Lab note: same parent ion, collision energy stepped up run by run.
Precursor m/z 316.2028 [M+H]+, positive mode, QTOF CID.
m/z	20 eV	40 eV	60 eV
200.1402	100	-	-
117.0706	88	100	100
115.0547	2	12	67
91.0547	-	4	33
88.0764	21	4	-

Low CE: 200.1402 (C9H18N3O2+) most intense. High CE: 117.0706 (C9H9+) most intense.
1. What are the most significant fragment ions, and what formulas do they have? 200.1402 C9H18N3O2+, 117.0706 C9H9+, 115.0547 C9H7+, 91.0547 C7H7+, 88.0764 C4H10NO+
2. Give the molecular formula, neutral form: C18H25N3O2
3. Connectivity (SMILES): CCCc1nc(CN(CCCO)C2CCc3ccccc32)no1
